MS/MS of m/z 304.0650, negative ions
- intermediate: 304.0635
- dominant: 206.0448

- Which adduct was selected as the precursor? [M-H]-
- Uncharged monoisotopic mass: 305.0722
- Candidate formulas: C15H15NO4S (+0.3 ppm), C10H18F3NO2S2 (-2.7 ppm), C10H16ClN5O2S (+3.1 ppm); 27 CHNOPSFCl formulas within 5 ppm
- Which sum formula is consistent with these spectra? C15H15NO4S
- Structure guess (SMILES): Cc1ccsc1C(O)CNC(=O)c1ccc2c(c1)OCO2
- Instrument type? Orbitrap ID-X
- Which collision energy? 15% (normalized)
